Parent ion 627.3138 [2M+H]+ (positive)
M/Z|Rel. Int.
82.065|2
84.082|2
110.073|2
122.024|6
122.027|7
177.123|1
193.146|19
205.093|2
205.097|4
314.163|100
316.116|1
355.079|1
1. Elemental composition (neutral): C16H19N5O2
2. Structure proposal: Cc1ccc(NC2CCN(C(=O)c3ccc(O)nc3)CC2)nn1
3. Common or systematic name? 5-{4-[(6-methylpyridazin-3-yl)amino]piperidine-1-carbonyl}pyridin-2-ol
4. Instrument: Bruker timsTOF Pro 2
5. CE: 20/40/60 eV combined
6. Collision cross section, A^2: 248.3
